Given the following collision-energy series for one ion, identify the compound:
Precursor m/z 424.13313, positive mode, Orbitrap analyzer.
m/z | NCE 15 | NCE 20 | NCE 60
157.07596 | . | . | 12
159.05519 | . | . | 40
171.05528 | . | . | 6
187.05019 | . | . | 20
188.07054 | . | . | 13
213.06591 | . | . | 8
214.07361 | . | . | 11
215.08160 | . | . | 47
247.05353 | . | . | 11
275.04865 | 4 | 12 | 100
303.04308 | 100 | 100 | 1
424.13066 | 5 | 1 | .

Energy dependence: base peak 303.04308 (C14H11N2O4S+) at low CE -> 275.04865 (C13H11N2O3S+) at high CE.
- How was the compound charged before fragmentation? [M+H]+
- Fragment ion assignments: 303.04308 C14H11N2O4S+; 275.04865 C13H11N2O3S+; 247.05353 C12H11N2O2S+; 215.08160 C12H11N2O2+; 214.07361 C12H10N2O2+; 187.05019 C10H7N2O2+; 159.05519 C9H7N2O+; 157.07596 C10H9N2+
- Molecular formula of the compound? C22H21N3O4S
- Identify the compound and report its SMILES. c1cnc(SCC(=O)Nc2ccc(C)cc2C)c(=O)n1-c1ccc2c(c1)OCCO2
